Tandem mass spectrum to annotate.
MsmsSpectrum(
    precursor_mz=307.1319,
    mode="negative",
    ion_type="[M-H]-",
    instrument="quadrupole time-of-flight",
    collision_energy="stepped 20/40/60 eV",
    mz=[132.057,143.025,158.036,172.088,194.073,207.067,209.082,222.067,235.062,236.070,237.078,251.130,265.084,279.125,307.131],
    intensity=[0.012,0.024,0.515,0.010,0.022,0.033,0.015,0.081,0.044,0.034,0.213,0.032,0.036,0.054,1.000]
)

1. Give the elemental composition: C16H16N6O
2. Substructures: amide; benzene ring; pyridine
3. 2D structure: CC(C)n1nnnc1-c1ccccc1NC(=O)c1ccncc1
4. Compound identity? N-{2-[1-(propan-2-yl)-1H-1,2,3,4-tetrazol-5-yl]phenyl}pyridine-4-carboxamide
